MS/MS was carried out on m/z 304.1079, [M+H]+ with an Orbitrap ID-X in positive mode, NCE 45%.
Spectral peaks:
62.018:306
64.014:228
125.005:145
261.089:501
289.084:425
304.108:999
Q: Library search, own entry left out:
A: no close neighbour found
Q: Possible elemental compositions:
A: C10H23ClFN3S2 (+0.1 ppm), C18H13N3O2 (-0.5 ppm), C8H22N3O5PS (-3.8 ppm); 24 CHNOPSFCl formulas within 5 ppm
Q: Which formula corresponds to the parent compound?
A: C18H13N3O2
Q: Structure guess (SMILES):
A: c1cc(-c2cc3c(=O)[nH]c4ccccc4c3nn2)ccc1OC
